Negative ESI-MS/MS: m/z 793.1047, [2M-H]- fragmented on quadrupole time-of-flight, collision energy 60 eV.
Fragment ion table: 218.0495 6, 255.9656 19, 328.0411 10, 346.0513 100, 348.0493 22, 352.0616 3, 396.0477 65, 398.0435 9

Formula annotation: C15H18ClF2NO5S
What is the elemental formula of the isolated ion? C30H35Cl2F4N2O10S2-
Which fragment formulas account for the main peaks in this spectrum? 218.0495 C8H12NO4S-
Annotated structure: O=C(O)CCC1CCN(S(=O)(=O)c2ccc(OC(F)F)c(Cl)c2)CC1
